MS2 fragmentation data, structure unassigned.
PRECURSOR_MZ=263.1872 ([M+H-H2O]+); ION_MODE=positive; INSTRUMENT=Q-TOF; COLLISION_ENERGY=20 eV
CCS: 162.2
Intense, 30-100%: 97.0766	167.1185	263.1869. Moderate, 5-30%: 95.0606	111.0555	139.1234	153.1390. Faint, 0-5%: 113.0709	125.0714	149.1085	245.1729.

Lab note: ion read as [M+H-H2O]+, so M = 263.1872 + 17.0033 = 280.1905 Da.
My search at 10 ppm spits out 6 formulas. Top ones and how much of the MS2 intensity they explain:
C14H24N4O2 +2.0 ppm, 99%
C11H25FN4O3 -2.1 ppm, 44%
C12H29N2O3P -3.9 ppm, 43%
C13H28O6 +6.8 ppm, 0%
The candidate C14H24N4O2 wins on explained fragment intensity; error +2.0 ppm, RDBE 5.
The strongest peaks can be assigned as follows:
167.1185 C9H15N2O+, loss of C5H8N2
153.1390 C9H17N2+, loss of C5H6N2O
139.1234 C8H15N2+, loss of C6H8N2O
111.0555 C5H7N2O+, loss of C9H16N2
97.0766 C5H9N2+, loss of C9H14N2O
95.0606 C5H7N2+, loss of C9H16N2O
Parts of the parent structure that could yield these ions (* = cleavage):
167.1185 *CC(=O)NC(CN)C1CCCC1
111.0555 *OCc1nccn1C
97.0766 *Cc1nccn1C
95.0606 *Cc1nccn1C
Assigned: N-(2-amino-1-cyclopentylethyl)-2-[(1-methyl-1H-imidazol-2-yl)methoxy]acetamide / C14H24N4O2 / c1cnc(COCC(=O)NC(CN)C2CCCC2)n1C
